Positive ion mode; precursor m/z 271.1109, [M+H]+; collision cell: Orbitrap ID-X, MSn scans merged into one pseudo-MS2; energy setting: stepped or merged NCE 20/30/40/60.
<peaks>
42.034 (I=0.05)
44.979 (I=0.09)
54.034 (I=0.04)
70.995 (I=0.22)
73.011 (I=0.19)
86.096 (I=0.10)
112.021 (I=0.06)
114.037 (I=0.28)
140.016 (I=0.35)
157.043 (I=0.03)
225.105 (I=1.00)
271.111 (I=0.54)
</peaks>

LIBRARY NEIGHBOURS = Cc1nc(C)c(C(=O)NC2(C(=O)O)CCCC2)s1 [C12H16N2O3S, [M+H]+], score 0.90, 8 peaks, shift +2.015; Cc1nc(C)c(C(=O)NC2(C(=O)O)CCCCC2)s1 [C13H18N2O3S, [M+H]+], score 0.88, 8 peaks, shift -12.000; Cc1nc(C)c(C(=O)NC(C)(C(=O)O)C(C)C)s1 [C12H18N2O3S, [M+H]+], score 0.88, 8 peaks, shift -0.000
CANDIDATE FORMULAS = C12H18N2O3S (-0.7 ppm), C10H12F2N6O (-1.6 ppm), C12H15F5O (-2.5 ppm), C20H14O (-3.1 ppm); 13 CHNOPSFCl formulas within 5 ppm
FORMULA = C12H18N2O3S
PRECURSOR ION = C12H19N2O3S+
FRAGMENTS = 225.105 C11H17N2OS+; 157.043 C6H9N2OS+; 140.016 C6H6NOS+; 114.037 C5H8NS+; 112.021 C5H6NS+; 86.096 C5H12N+; 54.034 C3H4N+
RDBE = 5
SMILES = CCC(C)C(NC(=O)c1sc(C)nc1C)C(=O)O
